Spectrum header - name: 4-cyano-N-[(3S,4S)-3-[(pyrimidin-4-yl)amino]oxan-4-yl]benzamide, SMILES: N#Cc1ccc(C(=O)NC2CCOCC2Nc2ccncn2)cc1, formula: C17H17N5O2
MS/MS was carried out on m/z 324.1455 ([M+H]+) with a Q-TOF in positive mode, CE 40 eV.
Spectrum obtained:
• 130.030 <100> [C8H4NO+]
• 96.056 <77> [C4H6N3+]
• 178.098 <59> [C9H12N3O+]
• 108.056 <34> [C5H6N3+]
• 83.050 <24> [C5H7O+]
• 150.067 <22> [C7H8N3O+]
• 148.087 <21> [C8H10N3+]
• 102.034 <19> [C7H4N+]
Ion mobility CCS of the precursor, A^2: 184.6
